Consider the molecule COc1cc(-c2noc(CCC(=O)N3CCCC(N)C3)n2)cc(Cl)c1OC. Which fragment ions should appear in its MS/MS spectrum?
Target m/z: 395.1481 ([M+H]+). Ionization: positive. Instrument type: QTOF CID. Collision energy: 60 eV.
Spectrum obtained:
82.0655|0.05 [C5H8N+],84.0445|0.07 [C4H6NO+],84.0809|1.00 [C5H10N+],100.0394|0.06,120.0816|0.06 [C8H10N+],137.1075|0.07 [C8H13N2+],138.0915|0.33 [C8H12NO+],165.1021|0.07,
166.0865|0.17,189.0661|0.08 [C10H9N2O2+],217.0610|0.28 [C11H9N2O3+],232.0847|0.08
